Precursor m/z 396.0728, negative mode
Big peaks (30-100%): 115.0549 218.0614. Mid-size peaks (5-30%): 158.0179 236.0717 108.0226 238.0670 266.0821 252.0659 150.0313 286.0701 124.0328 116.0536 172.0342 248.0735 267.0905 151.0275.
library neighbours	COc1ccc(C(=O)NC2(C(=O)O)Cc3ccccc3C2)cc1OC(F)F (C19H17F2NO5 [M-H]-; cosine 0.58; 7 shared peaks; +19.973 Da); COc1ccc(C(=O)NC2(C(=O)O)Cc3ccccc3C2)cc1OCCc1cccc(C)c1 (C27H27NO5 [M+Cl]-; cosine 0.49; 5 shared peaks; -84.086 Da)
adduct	[M-H]-
formula	C18H17F2NO5S
precursor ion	C18H16F2NO5S-
groups	amide, sulfone, methoxy, benzene ring
smiles	c1ccc2c(c1)C(NC(=O)c1ccc(OC)c(OC(F)F)c1)CS(=O)(=O)C2
name	3-(difluoromethoxy)-N-(2,2-dioxo-3,4-dihydro-1H-2lambda6-benzothiopyran-4-yl)-4-methoxybenzamide
instrument	Bruker timsTOF Pro 2
collision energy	60 eV
ccs	192.7
